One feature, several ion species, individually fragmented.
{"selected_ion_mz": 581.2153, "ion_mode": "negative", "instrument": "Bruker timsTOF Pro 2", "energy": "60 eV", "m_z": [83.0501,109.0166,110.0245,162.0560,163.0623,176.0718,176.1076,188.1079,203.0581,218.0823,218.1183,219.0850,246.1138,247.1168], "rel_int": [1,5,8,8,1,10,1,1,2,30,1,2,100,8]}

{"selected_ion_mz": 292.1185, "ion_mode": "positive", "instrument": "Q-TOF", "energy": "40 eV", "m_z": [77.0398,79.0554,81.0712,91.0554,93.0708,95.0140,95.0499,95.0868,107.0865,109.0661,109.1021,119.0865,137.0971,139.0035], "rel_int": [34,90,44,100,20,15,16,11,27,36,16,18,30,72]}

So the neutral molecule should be 291.1113 from 581.2153 as [2M-H]-, 291.1112 from 292.1185 as [M+H]+.
Formula:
C15H17NO5
Peak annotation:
from the [M+H]+ precursor, 139.0035 C6H3O4+, 109.0661 C7H9O+, 91.0554 C7H7+, 81.0712 C6H9+, 79.0554 C6H7+
Elucidated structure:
O=C(O)c1ccc(C(=O)NC2C3CCOC3C23CCC3)o1
